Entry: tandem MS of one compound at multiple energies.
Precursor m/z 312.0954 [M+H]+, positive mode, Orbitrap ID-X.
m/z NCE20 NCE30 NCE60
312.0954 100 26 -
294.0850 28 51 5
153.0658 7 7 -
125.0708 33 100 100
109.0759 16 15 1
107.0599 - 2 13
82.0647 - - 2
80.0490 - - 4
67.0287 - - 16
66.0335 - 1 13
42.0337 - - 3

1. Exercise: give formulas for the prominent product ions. 294.0850 C14H11F3N3O+; 109.0759 C6H9N2+; 107.0599 C6H7N2+
2. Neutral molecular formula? C14H12F3N3O2
3. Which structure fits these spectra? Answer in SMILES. n1c(C)cc(C)nc1C(=O)Nc1ccc(OC(F)(F)F)cc1
